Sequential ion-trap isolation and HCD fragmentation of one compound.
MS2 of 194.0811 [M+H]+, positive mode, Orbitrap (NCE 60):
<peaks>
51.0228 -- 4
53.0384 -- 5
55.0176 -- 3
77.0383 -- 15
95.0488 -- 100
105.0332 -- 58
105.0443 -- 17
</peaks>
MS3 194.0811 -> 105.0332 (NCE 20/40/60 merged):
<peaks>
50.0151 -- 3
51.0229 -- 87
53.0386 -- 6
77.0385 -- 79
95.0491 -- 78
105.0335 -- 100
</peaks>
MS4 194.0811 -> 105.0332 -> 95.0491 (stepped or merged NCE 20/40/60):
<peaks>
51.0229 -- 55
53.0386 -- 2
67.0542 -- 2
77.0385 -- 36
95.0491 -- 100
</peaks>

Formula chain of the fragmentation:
C10H12NO3+ -(C3H7NO2)-> C7H5O+
{"formula": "C10H11NO3", "class": "Benzenoids > Benzene and substituted derivatives", "smiles": "O=C(O)CCNC(=O)c1ccccc1", "name": "Betamipron"}
